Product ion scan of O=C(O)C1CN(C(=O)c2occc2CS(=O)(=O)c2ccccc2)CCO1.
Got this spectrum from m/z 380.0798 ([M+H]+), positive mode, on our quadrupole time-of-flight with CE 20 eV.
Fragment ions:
125.006:4 130.050:7 185.060:11 209.069:6 238.071:100 249.022:41 334.075:45 380.080:83
